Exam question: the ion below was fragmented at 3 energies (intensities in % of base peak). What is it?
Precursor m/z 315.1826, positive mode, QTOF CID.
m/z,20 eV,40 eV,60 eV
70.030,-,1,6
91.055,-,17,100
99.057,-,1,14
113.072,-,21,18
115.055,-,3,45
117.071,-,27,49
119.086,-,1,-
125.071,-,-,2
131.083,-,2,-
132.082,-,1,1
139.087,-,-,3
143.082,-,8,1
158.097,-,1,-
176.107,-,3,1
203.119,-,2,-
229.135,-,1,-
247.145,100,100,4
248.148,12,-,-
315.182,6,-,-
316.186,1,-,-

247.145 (C14H19N2O2+) dominates at low energy and 91.055 (C7H7+) at high energy.
What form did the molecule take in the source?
[M+H]+
Which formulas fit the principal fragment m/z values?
247.145 C14H19N2O2+, 117.071 C9H9+, 115.055 C9H7+, 113.072 C5H9N2O+, 99.057 C4H7N2O+, 91.055 C7H7+
Which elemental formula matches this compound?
C17H22N4O2
SMILES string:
c1cncn1CCNC(=O)N1CCOC(Cc2ccccc2)C1
